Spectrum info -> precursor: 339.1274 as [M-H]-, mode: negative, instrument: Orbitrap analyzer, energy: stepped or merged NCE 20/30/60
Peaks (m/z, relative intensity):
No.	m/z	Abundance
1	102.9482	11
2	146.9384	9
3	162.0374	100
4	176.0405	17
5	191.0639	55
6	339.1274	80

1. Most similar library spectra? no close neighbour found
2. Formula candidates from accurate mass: C11H22F5N2O2P (+2.3 ppm), C10H16N10O4 (-2.7 ppm), C18H20N4OS (-3.3 ppm); 31 CHNOPSFCl formulas within 5 ppm
3. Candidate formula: C18H20N4OS
4. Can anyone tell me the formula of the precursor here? C18H19N4OS-
5. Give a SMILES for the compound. c1(C)ccc(C)c2sc(N(C)CC(=O)NCc3cccnc3)nc12
